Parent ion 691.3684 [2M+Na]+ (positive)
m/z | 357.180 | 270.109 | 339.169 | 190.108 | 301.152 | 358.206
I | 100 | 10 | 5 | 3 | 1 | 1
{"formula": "C18H26N2O4", "fragments": "339.169 C18H24N2NaO3+, 270.109 C14H17NNaO3+", "smiles": "c1cc(CN2CCCC(O)(CC(=O)N(C)C)C2)cc2c1OCCO2", "instrument": "Bruker timsTOF Pro 2", "collision_energy": "60 eV", "ccs": "251.9"}
